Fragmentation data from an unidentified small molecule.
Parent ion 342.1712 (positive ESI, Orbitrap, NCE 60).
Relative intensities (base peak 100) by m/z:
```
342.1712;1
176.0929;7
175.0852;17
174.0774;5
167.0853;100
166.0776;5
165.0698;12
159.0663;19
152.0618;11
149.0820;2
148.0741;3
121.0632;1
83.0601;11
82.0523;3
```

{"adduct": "[M+H]+", "neutral_mass": "341.1640", "precursor_ion": "C21H20N5+", "fragments": "175.0852 C8H9N5+; 167.0853 C13H11+; 159.0663 C8H7N4+", "formula": "C21H19N5", "rdbe": "15", "groups": "aniline nitrogen; benzene ring; imidazole; pyrimidine", "smiles": "Cc1nccn1-c1cc(NC(c2ccccc2)c2ccccc2)ncn1"}
